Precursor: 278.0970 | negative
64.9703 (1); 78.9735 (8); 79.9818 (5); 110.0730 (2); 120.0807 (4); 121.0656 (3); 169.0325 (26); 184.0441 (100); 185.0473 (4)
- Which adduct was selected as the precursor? [M-H]-
- Which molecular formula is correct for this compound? C13H17N3O2S
- Which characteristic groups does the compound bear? sulfonamide, benzene ring, pyrazole
- Compound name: 2-ethyl-N-[2-(1H-pyrazol-4-yl)ethyl]benzene-1-sulfonamide
- Write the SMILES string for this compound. CCc1ccccc1S(=O)(=O)NCCc1cn[nH]c1
- Instrument: Bruker timsTOF Pro 2
- CE: 40 eV
- CCS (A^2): 164.1
